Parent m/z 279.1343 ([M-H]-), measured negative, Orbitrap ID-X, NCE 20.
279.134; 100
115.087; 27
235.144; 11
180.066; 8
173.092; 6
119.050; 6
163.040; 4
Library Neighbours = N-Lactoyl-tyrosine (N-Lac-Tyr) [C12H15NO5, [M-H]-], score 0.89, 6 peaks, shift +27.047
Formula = C14H20N2O4
Fragments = 235.144 C13H19N2O2-, 180.066 C9H10NO3-, 115.087 C5H11N2O-
Neutral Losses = CO2 (carbon dioxide) to 235.144
Class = Organic acids and derivatives > Carboxylic acids and derivatives > Amino acids, peptides, and analogues
Smiles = CC(C)C(N)C(=O)NC(Cc1ccc(O)cc1)C(=O)O
Name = Val-Tyr
